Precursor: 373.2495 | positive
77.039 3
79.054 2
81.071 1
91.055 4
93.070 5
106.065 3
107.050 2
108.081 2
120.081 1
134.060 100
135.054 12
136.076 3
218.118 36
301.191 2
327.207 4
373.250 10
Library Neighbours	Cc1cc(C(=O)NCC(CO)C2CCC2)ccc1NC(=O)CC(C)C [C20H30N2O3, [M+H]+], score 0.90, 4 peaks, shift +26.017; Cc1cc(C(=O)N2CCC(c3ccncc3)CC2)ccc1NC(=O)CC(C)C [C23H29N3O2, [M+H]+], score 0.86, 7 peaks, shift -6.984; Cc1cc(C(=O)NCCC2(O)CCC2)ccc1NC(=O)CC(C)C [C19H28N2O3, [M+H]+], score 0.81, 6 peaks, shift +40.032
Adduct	[M+H]+
Candidate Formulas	C13H34FN6O3P (+2.2 ppm), C22H32N2O3 (+2.5 ppm), C12H30F2N8O3 (+3.6 ppm); 29 CHNOPSFCl formulas within 10 ppm
Formula	C22H32N2O3
Fragments	327.207 C20H27N2O2+, 218.118 C13H16NO2+, 134.060 C8H8NO+, 93.070 C7H9+, 91.055 C7H7+
Smiles	CCOC1CC2(CCN(C(=O)c3ccc(NC(=O)CC(C)C)c(C)c3)C2)C1
Instrument	Bruker timsTOF Pro 2
Collision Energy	40 eV
Ccs	209.1
